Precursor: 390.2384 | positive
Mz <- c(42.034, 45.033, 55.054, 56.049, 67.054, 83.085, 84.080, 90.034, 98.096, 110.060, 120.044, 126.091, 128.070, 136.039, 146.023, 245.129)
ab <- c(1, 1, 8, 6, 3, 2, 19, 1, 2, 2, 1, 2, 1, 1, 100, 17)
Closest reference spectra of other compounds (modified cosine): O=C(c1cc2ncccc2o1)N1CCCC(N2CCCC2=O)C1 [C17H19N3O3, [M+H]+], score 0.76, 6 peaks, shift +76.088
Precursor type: [M+H]+
What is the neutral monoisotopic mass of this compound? 389.2315
Formula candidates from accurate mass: C11H29F2N9O4 (+0.2 ppm), C18H35ClF3NO2 (+0.7 ppm), C21H31N3O4 (-0.9 ppm), C16H34F3N3O2S (-3.2 ppm); 22 CHNOPSFCl formulas within 5 ppm
Determine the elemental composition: C21H31N3O4
Can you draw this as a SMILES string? O=C(Nc1ccc(C(=O)N2CCCCCC2)cc1)N1CCC(OCCO)CC1
Which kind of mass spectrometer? Orbitrap ID-X
Energy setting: NCE 60
